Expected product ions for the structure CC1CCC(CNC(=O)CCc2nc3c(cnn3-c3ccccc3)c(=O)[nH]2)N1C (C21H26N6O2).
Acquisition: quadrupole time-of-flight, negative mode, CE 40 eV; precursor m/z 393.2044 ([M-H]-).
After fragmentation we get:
265.0733 100 <C14H9N4O2-> / 237.0787 76 <C13H9N4O-> / 393.2076 44 <C21H25N6O2-> / 239.0939 8 <C13H11N4O-> / 141.0466 6
211.0630 3 <C11H7N4O->
CCS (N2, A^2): 200.0
